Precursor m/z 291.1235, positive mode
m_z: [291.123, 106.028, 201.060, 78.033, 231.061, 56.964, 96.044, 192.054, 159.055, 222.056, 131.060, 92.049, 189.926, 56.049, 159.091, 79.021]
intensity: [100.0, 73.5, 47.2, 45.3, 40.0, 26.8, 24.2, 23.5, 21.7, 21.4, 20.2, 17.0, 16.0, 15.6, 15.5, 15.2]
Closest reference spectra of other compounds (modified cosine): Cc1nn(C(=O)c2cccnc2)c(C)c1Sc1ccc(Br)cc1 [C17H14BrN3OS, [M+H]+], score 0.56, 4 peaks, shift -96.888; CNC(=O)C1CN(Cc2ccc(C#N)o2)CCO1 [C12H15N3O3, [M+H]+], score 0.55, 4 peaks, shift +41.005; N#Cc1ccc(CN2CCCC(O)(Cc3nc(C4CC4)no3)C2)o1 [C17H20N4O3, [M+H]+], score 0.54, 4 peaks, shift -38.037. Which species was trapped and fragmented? [M+H-H2O]+. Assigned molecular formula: C17H16N4O2. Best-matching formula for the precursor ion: C17H15N4O+. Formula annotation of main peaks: 106.028 C6H4NO+; 96.044 C5H6NO+; 78.033 C5H4N+. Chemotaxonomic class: Organoheterocyclic compounds > Azoles > Pyrazoles. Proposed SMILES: c1(NC(=O)c2cccnc2)c(C)n(C)n(-c2ccccc2)c1=O. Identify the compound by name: nifenazone. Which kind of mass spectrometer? Orbitrap ID-X. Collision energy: merged NCE 20/30/60.
